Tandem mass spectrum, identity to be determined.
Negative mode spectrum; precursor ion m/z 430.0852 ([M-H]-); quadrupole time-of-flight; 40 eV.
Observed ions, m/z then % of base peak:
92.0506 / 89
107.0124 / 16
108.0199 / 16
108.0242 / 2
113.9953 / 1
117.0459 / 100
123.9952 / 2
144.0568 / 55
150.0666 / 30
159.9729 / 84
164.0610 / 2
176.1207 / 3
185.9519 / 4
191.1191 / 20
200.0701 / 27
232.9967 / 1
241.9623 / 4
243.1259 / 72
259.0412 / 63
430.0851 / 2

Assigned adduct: [M-H]-. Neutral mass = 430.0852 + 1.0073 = 431.0925 Da.
Taking C20H19Cl2N5O2 from the 267 candidates at 10 ppm (+2.1 ppm error, RDBE 13).
Major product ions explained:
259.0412 C11H13Cl2N2O-, loss of C9H5N3O
243.1259 C13H15N4O-, loss of C7H3Cl2NO
191.1191 C11H15N2O-, loss of C9H3Cl2N3O
185.9519 C7H2Cl2NO-, loss of C13H16N4O
159.9729 C6H4Cl2N-, loss of C14H14N4O2
150.0666 C7H8N3O-, loss of C13H10Cl2N2O
144.0568 C8H6N3-, loss of C12H12Cl2N2O2
92.0506 C6H6N-, loss of C14H12Cl2N4O2
Substructures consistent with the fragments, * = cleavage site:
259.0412 *N(CCC)CC(=O)Nc1cc(Cl)ccc1Cl
243.1259 *CN(CCC)C(=O)c1cnn(-c2ccccc2)n1
185.9519 *C(=O)Nc1cc(Cl)ccc1Cl
159.9729 *Nc1cc(Cl)ccc1Cl
Identification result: N-(2,5-dichlorophenyl)-2-[1-(2-phenyl-2H-1,2,3-triazol-4-yl)-N-propylformamido]acetamide (C20H19Cl2N5O2) with SMILES CCCN(CC(=O)Nc1cc(Cl)ccc1Cl)C(=O)c1cnn(-c2ccccc2)n1.
